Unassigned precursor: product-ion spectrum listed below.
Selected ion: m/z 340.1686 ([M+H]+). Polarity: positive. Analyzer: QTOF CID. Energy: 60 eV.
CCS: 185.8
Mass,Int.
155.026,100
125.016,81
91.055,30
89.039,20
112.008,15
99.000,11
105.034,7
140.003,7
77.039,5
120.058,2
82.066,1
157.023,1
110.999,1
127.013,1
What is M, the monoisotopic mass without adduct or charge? 339.1601. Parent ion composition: C18H27ClNO3+. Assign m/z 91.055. C7H7+. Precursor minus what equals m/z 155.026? C10H19NO2. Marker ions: 125.016 = chlorobenzyl; 91.055 = benzyl/tropylium; 77.039 = phenyl. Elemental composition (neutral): C18H26ClNO3. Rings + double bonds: 6. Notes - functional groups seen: methoxy; tertiary amine; benzene ring; piperidine; aryl chloride. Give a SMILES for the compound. COc1ccc(Cl)c(CN2CCC(OC3CCOCC3)CC2)c1.
